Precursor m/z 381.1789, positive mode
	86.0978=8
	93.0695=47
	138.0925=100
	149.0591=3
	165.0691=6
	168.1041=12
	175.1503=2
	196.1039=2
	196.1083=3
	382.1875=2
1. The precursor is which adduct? [M+Na]+
2. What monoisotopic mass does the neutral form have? 358.1893
3. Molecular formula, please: C20H26N2O4
4. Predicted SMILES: COc1cc(C(=O)N(Cc2ccccc2)C2CC(C)(C)OC2(C)C)on1
5. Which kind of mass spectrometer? Bruker timsTOF Pro 2
6. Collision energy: 40 eV
7. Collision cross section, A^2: 195.4
